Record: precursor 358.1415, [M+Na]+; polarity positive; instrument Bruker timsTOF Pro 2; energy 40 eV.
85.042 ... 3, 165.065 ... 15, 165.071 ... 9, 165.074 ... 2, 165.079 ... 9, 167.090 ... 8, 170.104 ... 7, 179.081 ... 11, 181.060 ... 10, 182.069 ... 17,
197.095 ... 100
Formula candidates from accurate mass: C21H21NO3 (+0.4 ppm), C15H23F2NO5 (-6.4 ppm), C19H18FN5 (-7.0 ppm); 45 CHNOPSFCl formulas within 10 ppm. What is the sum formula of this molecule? C21H21NO3. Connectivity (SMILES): COc1ccc(C(NC(=O)c2cc(C)oc2C)c2ccccc2)cc1.
